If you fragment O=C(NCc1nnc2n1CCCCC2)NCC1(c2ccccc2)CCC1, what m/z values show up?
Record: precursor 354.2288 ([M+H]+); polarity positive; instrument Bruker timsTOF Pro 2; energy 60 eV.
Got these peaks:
91.055[6.0%]
96.056[15.8%]
96.081[7.7%]
108.056[2.1%]
122.072[3.7%]
134.072[2.5%]
135.079[3.2%]
138.103[13.1%]
150.103[100.0%]
193.109[19.4%]
